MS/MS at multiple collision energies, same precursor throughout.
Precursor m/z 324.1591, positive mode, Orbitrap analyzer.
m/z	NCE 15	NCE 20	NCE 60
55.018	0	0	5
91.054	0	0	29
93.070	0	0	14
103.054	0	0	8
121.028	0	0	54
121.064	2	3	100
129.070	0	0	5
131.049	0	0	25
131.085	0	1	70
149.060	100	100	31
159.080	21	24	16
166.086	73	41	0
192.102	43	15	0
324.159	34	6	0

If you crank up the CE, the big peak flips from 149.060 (C9H9O2+) to 121.064 (C8H9O+).
{"adduct": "[M+H]+", "fragments": "192.102 C11H14NO2+; 166.086 C9H12NO2+; 159.080 C11H11O+; 149.060 C9H9O2+; 131.085 C10H11+; 131.049 C9H7O+; 121.064 C8H9O+; 121.028 C7H5O2+", "formula": "C20H21NO3", "smiles": "C(C)(Cc1cc2ccccc2o1)NC(=O)c1ccccc1OCC", "name": "N-[1-(1-benzofuran-2-yl)propan-2-yl]-2-ethoxybenzamide"}
